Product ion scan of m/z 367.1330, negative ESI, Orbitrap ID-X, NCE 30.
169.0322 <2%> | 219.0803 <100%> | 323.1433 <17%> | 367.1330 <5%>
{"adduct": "[M-H]-", "neutral_mass": "368.1406", "formula": "C17H24N2O5S", "neutral_losses": "CO2 (carbon dioxide) to 323.1433", "name": "2,3-dimethyl-5-({4-methyl-octahydro-2H-pyrido[4,3-b][1,4]oxazin-6-yl}sulfonyl)benzoic acid", "smiles": "N1(S(=O)(=O)c2cc(C)c(C)c(C(=O)O)c2)CCC2OCCN(C)C2C1"}
